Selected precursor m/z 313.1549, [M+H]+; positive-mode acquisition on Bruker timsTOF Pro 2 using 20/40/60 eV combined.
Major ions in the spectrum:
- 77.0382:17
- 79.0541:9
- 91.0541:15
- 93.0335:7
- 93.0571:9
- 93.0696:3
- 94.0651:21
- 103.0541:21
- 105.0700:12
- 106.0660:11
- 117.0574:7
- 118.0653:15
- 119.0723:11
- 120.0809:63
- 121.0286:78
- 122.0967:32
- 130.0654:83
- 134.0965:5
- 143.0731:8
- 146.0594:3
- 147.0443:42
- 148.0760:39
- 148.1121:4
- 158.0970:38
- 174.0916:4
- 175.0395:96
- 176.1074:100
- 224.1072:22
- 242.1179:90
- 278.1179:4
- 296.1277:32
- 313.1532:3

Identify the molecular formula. C18H20N2O3. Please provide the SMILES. CCc1ccccc1NC(=O)CCOc1ccccc1C(N)=O. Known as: 2-{2-[(2-ethylphenyl)carbamoyl]ethoxy}benzamide.
